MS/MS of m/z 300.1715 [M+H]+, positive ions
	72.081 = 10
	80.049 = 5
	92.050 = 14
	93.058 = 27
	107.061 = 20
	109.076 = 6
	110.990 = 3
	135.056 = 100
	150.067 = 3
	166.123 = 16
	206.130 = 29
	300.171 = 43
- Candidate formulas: C17H21N3O2 (+2.8 ppm), C9H26ClN7S (-5.6 ppm), C10H18FN9O (+8.0 ppm); 21 CHNOPSFCl formulas within 10 ppm
- Which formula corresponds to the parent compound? C17H21N3O2
- SMILES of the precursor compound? CCC(CNC(=O)NCc1cccnc1)Oc1ccccc1
- MS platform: Bruker timsTOF Pro 2
- CE: stepped 20/40/60 eV
- Collision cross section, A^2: 166.3
